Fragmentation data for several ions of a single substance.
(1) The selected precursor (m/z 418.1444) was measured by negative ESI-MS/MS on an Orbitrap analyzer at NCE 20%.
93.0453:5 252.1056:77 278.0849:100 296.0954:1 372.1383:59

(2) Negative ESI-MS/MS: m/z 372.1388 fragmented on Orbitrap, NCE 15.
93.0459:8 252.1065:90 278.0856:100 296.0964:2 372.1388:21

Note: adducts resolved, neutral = 373.1462 from 418.1444 as [M+HCOO]-, 373.1461 from 372.1388 as [M-H]-.
Composition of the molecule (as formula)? C19H23N3O3S
Peak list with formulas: from the [M-H]- precursor, 278.0856 C14H16NO3S-, 252.1065 C13H18NO2S-, 93.0459 C5H5N2-
Any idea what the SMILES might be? O=C(Nc1cccnc1)Nc1cccc(CS(=O)(=O)C2CCCCC2)c1
